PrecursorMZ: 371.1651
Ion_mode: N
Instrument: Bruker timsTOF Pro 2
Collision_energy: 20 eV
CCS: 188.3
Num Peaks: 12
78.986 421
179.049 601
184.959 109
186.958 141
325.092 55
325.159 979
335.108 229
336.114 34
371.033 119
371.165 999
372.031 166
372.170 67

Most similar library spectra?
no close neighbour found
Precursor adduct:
[M+HCOO]-
What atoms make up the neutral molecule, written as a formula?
C16H26N2O3S
Identify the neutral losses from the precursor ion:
CH2O2 (formic acid from the adduct) to 325.159
Assigned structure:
Cc1cc(C)cc(CC(C)NC(=O)NCCCS(C)(=O)=O)c1
